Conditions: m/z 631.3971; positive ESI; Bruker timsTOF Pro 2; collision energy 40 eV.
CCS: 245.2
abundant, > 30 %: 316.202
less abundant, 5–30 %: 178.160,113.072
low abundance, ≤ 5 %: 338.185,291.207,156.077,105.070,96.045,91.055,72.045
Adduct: [2M+H]+
Formula: C18H25N3O2
Fragments: 316.202 C18H26N3O2+; 178.160 C12H20N+; 113.072 C5H9N2O+
Name: 1-(2-benzyl-3-methylbutyl)-3-[(3-methyl-1,2-oxazol-5-yl)methyl]urea
Smiles: Cc1cc(CNC(=O)NCC(Cc2ccccc2)C(C)C)on1
